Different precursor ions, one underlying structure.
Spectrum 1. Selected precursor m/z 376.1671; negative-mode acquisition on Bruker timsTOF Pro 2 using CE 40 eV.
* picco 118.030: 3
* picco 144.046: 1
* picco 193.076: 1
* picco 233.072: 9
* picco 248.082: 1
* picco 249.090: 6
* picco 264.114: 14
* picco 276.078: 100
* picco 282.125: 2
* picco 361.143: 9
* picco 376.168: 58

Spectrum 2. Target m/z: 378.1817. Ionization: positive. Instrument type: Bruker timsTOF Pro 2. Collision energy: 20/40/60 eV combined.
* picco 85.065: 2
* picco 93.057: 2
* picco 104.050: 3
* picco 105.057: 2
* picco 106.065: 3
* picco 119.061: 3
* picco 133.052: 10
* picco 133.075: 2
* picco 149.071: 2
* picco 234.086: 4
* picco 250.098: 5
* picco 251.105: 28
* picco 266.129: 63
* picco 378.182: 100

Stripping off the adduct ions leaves 377.1744 from 376.1671 as [M-H]-, 377.1744 from 378.1817 as [M+H]+.
Formula: C22H23N3O3
Fragments: from the [M-H]- precursor, 361.143 C21H19N3O3-; 276.078 C16H10N3O2-; 264.114 C16H14N3O-; 233.072 C15H9N2O-
Smiles: c1cccc(-n2nc(-c3ccccc3OC)cc2NC(=O)C2CCOCC2)c1
Name: N-[3-(2-methoxyphenyl)-1-phenyl-1H-pyrazol-5-yl]oxane-4-carboxamide
